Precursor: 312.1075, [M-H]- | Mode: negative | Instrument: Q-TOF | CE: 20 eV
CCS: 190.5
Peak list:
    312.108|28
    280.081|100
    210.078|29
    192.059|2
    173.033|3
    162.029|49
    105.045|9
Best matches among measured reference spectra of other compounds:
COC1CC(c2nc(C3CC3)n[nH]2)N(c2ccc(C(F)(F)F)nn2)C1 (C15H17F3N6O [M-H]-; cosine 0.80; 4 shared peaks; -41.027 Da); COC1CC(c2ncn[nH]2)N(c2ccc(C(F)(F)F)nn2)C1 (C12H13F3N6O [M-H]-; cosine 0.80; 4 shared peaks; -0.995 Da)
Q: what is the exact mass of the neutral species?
313.1150
Formula:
C13H14F3N5O
Formula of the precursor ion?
C13H13F3N5O-
Fragmentation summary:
280.081 C12H9F3N5-, 210.078 C11H8N5-, 162.029 C5H3F3N3-, 105.045 C6H5N2-
Structural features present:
methoxy; pyrrolidine; imidazole; trifluoromethyl
Any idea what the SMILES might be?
N1(c2ccc(C(F)(F)F)nn2)CC(OC)CC1c1ncc[nH]1
